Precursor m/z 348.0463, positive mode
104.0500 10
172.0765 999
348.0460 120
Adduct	[M+H]+
Formula	C17H14ClNO3S
Fragments	172.0765 C11H10NO+
Rdbe	11
Smiles	Cc1oc(-c2ccccc2)nc1CS(=O)(=O)c1cccc(Cl)c1
Instrument	Bruker timsTOF Pro 2
Collision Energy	20 eV
Ccs	180.5
